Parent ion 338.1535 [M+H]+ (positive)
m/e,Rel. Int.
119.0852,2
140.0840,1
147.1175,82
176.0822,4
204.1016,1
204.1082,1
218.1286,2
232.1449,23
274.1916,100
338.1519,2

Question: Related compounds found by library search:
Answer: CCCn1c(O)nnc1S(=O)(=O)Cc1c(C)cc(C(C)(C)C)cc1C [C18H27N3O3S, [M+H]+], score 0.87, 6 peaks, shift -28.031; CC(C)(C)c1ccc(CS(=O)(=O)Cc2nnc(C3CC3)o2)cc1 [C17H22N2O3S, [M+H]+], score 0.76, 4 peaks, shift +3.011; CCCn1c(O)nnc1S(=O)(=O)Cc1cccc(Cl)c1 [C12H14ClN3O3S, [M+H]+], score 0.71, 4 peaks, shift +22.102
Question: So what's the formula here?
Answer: C16H23N3O3S
Question: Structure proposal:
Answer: CCCn1c(O)nnc1S(=O)(=O)Cc1ccc(C(C)(C)C)cc1
Question: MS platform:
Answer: Bruker timsTOF Pro 2
Question: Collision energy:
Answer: 20 eV
Question: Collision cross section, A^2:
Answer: 177.8
